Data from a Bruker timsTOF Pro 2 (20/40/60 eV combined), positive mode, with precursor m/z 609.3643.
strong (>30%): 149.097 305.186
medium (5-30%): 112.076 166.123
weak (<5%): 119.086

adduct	[2M+H]+
formula	C17H24N2O3
smiles	c1c(C)ccc(OC)c1CCNC(=O)C1CC(C)CC(=O)N1
